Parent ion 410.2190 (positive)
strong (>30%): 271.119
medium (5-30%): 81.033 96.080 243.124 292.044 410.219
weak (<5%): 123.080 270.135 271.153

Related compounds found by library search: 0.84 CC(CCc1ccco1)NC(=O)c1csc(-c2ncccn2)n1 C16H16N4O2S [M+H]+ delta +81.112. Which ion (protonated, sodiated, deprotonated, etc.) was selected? [M+H]+. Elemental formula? C22H27N5O3. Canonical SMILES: Cc1noc(-c2ccc(N3CCCC(C(=O)NC(C)CCc4ccco4)C3)nc2)n1. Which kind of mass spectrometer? Orbitrap ID-X. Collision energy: NCE 30.
